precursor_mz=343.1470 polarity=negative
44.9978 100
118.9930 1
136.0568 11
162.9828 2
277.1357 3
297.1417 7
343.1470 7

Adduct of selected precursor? [M+HCOO]-. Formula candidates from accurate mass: C10H21ClF2N6 (+1.2 ppm), C15H20F2N2O2 (-1.6 ppm), C16H24FO2P (-3.3 ppm), C8H17F3N8O (+3.5 ppm), C10H23FN4O3S (+4.4 ppm); 14 CHNOPSFCl formulas within 5 ppm. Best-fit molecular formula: C15H20F2N2O2. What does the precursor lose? CH2O2 (formic acid from the adduct) to 297.1417. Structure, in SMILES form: CC1(C)OCCC1NC(=O)NCc1ccc(C(F)F)cc1. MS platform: Orbitrap ID-X, MSn scans merged into one pseudo-MS2. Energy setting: NCE 15/20/40/60 merged.
